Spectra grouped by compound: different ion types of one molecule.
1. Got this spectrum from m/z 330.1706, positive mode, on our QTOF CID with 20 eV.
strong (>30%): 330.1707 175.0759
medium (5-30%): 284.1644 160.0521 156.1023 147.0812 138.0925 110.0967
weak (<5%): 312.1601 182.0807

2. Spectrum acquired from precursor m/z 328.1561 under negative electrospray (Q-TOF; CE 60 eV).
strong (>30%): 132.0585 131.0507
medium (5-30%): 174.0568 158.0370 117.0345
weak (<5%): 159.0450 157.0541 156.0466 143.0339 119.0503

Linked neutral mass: 329.1633 from 330.1706 as [M+H]+, 329.1634 from 328.1561 as [M-H]-
FORMULA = C19H23NO4
FRAGMENTS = from the [M-H]- precursor, 174.0568 C10H8NO2-; 158.0370 C10H6O2-; 132.0585 C9H8O-; 131.0507 C9H7O-; 117.0345 C8H5O-
SMILES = COc1ccc(C2CC2C(=O)N2CCC3(C(=O)O)CCCC23)cc1
